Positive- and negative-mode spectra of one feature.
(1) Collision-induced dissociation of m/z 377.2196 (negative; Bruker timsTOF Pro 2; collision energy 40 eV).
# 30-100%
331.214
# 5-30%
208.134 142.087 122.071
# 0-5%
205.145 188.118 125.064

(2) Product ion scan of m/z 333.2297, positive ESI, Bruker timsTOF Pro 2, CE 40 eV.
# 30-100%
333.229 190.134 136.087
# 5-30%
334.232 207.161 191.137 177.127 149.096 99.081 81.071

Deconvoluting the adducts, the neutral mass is 332.2214 from 377.2196 as [M+HCOO]-; 332.2224 from 333.2297 as [M+H]+.
Anyone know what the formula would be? C18H28N4O2. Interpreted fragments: from the [M+HCOO]- precursor, 331.214 C18H27N4O2-; 208.134 C12H18NO2-; 205.145 C11H17N4-; 142.087 C7H12NO2-; 122.071 C6H8N3-. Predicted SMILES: Cc1cc(N2CCCC2CNC(=O)C2(C)CCOCC2)nc(C)n1. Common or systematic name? N-{[1-(2,6-dimethylpyrimidin-4-yl)pyrrolidin-2-yl]methyl}-4-methyloxane-4-carboxamide.
